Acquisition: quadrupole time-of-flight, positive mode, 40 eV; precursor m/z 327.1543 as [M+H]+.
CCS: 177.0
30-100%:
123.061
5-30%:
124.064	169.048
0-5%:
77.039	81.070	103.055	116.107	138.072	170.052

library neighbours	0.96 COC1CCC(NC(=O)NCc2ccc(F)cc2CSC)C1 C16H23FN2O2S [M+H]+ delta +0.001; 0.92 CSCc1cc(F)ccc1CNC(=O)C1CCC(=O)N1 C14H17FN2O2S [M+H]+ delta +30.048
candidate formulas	C16H23FN2O2S (+1.8 ppm), C15H22N2O6 (-2.3 ppm), C21H20F2O (-3.7 ppm), C11H26N4O3S2 (+7.3 ppm), C14H22F4N2S (+9.3 ppm); 43 CHNOPSFCl formulas within 10 ppm
formula	C16H23FN2O2S
fragments	169.048 C9H10FS+; 123.061 C8H8F+; 81.070 C6H9+
smiles	CSCc1cc(F)ccc1CNC(=O)NCC1CCC(O)C1
